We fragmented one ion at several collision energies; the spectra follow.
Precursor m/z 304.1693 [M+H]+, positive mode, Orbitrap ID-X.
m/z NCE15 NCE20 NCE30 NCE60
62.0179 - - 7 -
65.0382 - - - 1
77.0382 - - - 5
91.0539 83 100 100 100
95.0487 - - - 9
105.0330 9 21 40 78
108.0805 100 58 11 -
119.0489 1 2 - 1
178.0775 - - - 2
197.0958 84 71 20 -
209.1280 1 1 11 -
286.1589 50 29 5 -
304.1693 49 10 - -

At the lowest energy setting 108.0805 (C7H10N+) is the base peak; at the highest, 91.0539 (C7H7+) is.
Base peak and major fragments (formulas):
286.1589 C21H20N+, 197.0958 C14H13O+, 108.0805 C7H10N+, 105.0330 C7H5O+, 91.0539 C7H7+
State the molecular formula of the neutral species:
C21H21NO
Top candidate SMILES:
OC(c1ccccc1)C(NCc1ccccc1)c1ccccc1
Compound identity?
2-(benzylamino)-1,2-diphenylethanol
